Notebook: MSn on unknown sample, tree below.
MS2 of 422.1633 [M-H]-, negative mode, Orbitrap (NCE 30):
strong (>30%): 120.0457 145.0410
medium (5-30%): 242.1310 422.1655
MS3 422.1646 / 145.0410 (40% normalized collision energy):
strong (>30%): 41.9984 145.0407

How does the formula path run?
C22H21FN5O3-, minus C14H16FN3O2 gives C8H5N2O-
Provide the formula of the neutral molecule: C22H22FN5O3. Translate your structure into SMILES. c1c(NC(=O)N2CCCCCC2c2noc(-c3ccccc3)n2)ccc(F)c1C(N)=O.
